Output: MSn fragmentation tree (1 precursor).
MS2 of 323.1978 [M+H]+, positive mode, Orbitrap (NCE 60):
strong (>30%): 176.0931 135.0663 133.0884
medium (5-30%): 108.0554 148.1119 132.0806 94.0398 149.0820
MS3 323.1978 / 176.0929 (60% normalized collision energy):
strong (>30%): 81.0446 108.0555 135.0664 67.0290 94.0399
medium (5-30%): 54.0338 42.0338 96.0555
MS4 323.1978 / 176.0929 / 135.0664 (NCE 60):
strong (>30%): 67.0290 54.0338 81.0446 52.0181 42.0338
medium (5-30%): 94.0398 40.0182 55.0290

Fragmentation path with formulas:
C18H23N6+, minus C10H13N gives C8H10N5+, minus C2H3N gives C6H7N4+
1. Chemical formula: C18H22N6
2. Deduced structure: n1nc2c(N3CCN(c4cccc(C)c4C)CC3)nccn2c1C
